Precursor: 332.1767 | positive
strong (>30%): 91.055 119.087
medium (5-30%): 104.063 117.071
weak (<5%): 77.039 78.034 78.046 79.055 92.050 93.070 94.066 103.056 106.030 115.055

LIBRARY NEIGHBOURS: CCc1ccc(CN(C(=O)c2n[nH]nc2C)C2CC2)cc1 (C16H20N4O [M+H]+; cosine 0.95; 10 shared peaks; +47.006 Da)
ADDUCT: [M+H]+
NEUTRAL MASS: 331.1685
CANDIDATE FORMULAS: C21H21N3O (+2.9 ppm), C13H22F5N3O (+3.4 ppm), C13H25N5O3S (+4.9 ppm); 34 CHNOPSFCl formulas within 10 ppm
FORMULA: C21H21N3O
PRECURSOR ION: C21H22N3O+
FRAGMENTS: 119.087 C9H11+, 117.071 C9H9+, 104.063 C8H8+, 92.050 C6H6N+, 91.055 C7H7+
DIAGNOSTIC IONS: 91.055 = benzyl/tropylium; 77.039 = phenyl
SMILES: CCc1ccc(CN(Cc2cccnc2)C(=O)c2ccccn2)cc1
NAME: N-[(4-ethylphenyl)methyl]-N-[(pyridin-3-yl)methyl]pyridine-2-carboxamide
INSTRUMENT: Bruker timsTOF Pro 2
COLLISION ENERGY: 40 eV
CCS: 181.4
